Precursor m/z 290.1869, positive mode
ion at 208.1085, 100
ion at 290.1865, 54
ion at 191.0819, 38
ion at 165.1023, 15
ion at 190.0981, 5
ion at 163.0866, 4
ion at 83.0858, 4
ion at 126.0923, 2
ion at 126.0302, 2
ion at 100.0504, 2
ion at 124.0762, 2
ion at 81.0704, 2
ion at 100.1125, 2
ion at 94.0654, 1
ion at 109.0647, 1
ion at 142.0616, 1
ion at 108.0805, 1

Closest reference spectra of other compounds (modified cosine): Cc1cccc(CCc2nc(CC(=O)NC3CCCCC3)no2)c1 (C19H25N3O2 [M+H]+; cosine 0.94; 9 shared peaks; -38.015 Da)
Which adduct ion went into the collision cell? [M+H-H2O]+
Which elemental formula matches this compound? C16H25N3O3
MS2 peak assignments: 208.1085 C10H14N3O2+, 191.0819 C10H11N2O2+, 190.0981 C10H12N3O+, 165.1023 C9H13N2O+, 163.0866 C9H11N2O+, 83.0858 C6H11+
Functional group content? amide; alcohol
2D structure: O=C(Cc1noc(CC2(O)CCCC2)n1)NC1CCCCC1
Assigned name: N-cyclohexyl-2-{5-[(1-hydroxycyclopentyl)methyl]-1,2,4-oxadiazol-3-yl}acetamide
MS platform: Bruker timsTOF Pro 2
Collision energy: 20 eV
CCS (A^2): 178.7
